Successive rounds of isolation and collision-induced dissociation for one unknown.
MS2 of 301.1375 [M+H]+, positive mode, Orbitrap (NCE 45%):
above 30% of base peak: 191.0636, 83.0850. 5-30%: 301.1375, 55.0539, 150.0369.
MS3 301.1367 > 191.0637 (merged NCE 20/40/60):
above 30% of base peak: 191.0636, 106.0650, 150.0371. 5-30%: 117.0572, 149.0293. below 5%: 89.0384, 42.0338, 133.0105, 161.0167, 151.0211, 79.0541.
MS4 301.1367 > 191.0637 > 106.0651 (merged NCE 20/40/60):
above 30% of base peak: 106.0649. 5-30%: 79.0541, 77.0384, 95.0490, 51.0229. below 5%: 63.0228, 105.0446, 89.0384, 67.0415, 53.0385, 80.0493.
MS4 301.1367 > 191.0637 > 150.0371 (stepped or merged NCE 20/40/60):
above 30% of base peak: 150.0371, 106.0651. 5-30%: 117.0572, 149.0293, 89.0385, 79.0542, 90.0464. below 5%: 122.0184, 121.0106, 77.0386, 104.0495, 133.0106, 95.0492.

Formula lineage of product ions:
C17H21N2OS+ -(C7H10O)-> C10H11N2S+ -(C3H3NS)-> C7H8N+
C17H21N2OS+ -(C7H10O)-> C10H11N2S+ -(C2H3N)-> C8H8NS+
Which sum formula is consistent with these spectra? C17H20N2OS
Structure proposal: Cc1nc(-c2cccc(NC(=O)C3CCCCC3)c2)cs1
